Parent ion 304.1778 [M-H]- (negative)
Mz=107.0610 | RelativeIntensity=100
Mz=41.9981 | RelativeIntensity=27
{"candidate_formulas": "C15H23N5O2 (-0.3 ppm), C15H31NOS2 (+1.2 ppm), C12H24FN5O3 (-4.1 ppm); 6 CHNOPSFCl formulas within 5 ppm", "formula": "C15H23N5O2", "precursor_ion": "C15H22N5O2-", "smiles": "c1(C)cc(NC(=O)NC2CCN(CC(=O)NC)CC2)ccn1", "instrument": "Orbitrap ID-X", "collision_energy": "NCE 60%"}
